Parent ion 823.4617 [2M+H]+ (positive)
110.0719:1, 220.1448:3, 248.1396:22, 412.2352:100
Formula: C22H29N5O3. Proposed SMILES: CNC(=O)c1cccc(CNC(=O)C(Cc2c[nH]cn2)NC(=O)C2CCCCC2)c1. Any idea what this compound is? 3-{[(2S)-2-(cyclohexylformamido)-3-(1H-imidazol-4-yl)propanamido]methyl}-N-methylbenzamide. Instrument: Bruker timsTOF Pro 2. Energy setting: 40 eV. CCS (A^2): 287.5.
